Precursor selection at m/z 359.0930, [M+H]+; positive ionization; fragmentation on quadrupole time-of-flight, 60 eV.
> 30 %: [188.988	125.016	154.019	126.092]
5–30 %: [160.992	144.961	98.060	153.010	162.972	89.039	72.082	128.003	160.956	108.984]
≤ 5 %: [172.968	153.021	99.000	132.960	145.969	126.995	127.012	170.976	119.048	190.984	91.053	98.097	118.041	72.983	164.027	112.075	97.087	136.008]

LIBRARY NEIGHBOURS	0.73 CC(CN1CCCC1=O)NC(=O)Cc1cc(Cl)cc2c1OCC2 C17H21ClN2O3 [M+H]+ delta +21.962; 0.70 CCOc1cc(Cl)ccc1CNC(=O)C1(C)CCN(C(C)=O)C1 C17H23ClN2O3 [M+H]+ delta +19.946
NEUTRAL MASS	358.0851
FORMULA	C16H20Cl2N2O3
PRECURSOR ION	C16H21Cl2N2O3+
FRAGMENTS	188.988 C8H7Cl2O+, 162.972 C6H5Cl2O+, 160.992 C7H7Cl2+, 153.010 C8H6ClO+, 144.961 C6H3Cl2+, 126.092 C7H12NO+, 125.016 C7H6Cl+, 98.060 C5H8NO+
DIAGNOSTIC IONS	125.016 = chlorobenzyl
RDBE	7
GROUPS	amide, benzene ring, pyrrolidine, aryl chloride
SMILES	CC(Oc1ccc(Cl)cc1Cl)C(=O)NCCC(=O)N1CCCC1
